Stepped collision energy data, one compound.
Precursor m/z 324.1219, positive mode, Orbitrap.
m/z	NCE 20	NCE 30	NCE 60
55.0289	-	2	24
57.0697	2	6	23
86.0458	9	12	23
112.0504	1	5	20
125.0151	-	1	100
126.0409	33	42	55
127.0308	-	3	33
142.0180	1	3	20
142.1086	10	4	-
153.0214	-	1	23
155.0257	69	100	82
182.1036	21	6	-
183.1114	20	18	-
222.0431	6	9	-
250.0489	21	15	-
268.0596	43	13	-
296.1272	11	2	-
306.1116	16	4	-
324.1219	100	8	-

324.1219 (C14H19ClN5O2+) is most intense at low collision energy but is overtaken by 125.0151 (C7H6Cl+) at high collision energy.
1. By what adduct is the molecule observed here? [M+H]+
2. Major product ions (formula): 306.1116 C14H17ClN5O+; 296.1272 C13H19ClN5O+; 268.0596 C10H11ClN5O2+; 250.0489 C10H9ClN5O+; 183.1114 C7H13N5O+; 182.1036 C7H12N5O+; 155.0257 C8H8ClO+; 142.0180 C7H7ClO+
3. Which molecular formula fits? C14H18ClN5O2
4. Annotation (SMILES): CCCCn1nnc(NC(=O)COc2ccc(Cl)cc2C)n1
5. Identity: N-(2-butyl-2H-tetrazol-5-yl)-2-(4-chloro-2-methylphenoxy)acetamide
